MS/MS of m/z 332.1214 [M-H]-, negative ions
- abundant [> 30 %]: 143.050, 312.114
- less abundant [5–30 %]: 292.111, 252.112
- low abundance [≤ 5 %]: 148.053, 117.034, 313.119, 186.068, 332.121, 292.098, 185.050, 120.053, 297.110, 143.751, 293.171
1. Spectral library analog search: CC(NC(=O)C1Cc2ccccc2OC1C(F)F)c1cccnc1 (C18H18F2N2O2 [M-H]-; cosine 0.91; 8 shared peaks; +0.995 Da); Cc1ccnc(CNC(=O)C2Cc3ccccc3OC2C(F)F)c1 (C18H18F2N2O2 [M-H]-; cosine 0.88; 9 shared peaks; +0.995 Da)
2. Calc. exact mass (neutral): 333.1289
3. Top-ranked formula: C17H17F2N3O2
4. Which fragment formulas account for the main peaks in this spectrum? 312.114 C17H15FN3O2-, 292.111 C17H14N3O2-, 252.112 C15H14N3O-, 143.050 C10H7O-, 117.034 C8H5O-
5. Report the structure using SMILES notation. CC(NC(=O)C1Cc2ccccc2OC1C(F)F)c1cnccn1
6. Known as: (2RS,3RS)-2-(difluoromethyl)-N-[(1S)-1-(pyrazin-2-yl)ethyl]-3,4-dihydro-2H-1-benzopyran-3-carboxamide
7. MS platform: Bruker timsTOF Pro 2
8. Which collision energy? stepped 20/40/60 eV
9. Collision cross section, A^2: 198.5
